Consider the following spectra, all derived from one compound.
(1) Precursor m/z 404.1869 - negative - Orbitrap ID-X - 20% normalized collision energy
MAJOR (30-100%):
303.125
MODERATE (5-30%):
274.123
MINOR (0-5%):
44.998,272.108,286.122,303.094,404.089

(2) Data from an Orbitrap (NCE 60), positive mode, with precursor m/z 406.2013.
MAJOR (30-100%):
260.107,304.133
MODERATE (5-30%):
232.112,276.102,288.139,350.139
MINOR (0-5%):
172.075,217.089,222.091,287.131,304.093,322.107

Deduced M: 405.1942 from 404.1869 as [M-H]-, 405.1940 from 406.2013 as [M+H]+.
FORMULA: C25H27NO4
FRAGMENTS: from the [M-H]- precursor, 303.125 C20H17NO2-; 274.123 C19H16NO-
SMILES: Cc1nc2ccccc2c(-c2ccc3c(c2)CCCO3)c1C(OC(C)(C)C)C(=O)O
